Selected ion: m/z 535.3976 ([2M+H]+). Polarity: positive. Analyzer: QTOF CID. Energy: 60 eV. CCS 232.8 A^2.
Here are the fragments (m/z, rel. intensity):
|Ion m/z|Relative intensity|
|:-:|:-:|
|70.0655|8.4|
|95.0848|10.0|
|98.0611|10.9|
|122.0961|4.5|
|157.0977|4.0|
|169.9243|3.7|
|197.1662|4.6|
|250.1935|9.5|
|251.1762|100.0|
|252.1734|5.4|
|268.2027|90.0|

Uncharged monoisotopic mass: 267.1947. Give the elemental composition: C14H25N3O2. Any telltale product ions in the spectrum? 70.0655 = pyrrolinium (proline/pyrrolidine immonium). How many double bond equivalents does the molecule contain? 4. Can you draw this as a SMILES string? CC(=O)N1CCC(C(=O)N2CCCC(C)C2CN)C1.
